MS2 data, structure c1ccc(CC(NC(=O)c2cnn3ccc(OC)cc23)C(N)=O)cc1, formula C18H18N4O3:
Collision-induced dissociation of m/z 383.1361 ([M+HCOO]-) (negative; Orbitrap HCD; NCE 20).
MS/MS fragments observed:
44.9975, 19% / 146.0599, 13% / 147.0552, 48% / 189.0656, 5% / 190.0608, 28% / 337.1288, 100%
